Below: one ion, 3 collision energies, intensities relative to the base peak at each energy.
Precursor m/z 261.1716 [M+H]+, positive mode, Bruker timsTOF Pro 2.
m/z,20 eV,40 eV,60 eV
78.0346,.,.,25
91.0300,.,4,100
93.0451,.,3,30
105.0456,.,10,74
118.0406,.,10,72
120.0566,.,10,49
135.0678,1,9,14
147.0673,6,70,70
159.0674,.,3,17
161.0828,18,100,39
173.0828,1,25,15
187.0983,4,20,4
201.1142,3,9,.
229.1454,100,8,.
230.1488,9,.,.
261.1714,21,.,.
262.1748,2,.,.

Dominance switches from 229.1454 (C13H17N4+) to 91.0300 (C5H3N2+) across the collision energy range.
MS2 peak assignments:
229.1454 C13H17N4+, 187.0983 C10H11N4+, 173.0828 C9H9N4+, 161.0828 C8H9N4+, 159.0674 C8H7N4+, 147.0673 C7H7N4+, 135.0678 C6H7N4+, 120.0566 C6H6N3+
Neutral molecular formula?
C14H20N4O
Structure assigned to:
2-[4-(methoxymethyl)azepan-1-yl]-6-methylpyrimidine-4-carbonitrile
Suggested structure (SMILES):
COCC1CCCN(c2nc(C)cc(C#N)n2)CC1
